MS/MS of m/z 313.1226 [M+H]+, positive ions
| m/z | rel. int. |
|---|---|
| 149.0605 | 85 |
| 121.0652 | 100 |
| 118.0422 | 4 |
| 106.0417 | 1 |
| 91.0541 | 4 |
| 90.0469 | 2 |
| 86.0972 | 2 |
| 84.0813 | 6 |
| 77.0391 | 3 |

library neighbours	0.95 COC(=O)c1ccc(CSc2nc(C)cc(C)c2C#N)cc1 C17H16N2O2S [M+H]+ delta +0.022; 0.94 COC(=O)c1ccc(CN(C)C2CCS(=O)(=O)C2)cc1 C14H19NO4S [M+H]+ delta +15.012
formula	C14H20N2O4S
precursor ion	C14H21N2O4S+
fragments	149.0605 C9H9O2+; 121.0652 C8H9O+; 118.0422 C8H6O+; 91.0541 C7H7+; 84.0813 C5H10N+
smiles	c1cc(C(=O)OC)ccc1CNS(=O)(=O)N1CCCCC1
instrument	Bruker timsTOF Pro 2
collision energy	40 eV
ccs	162.9
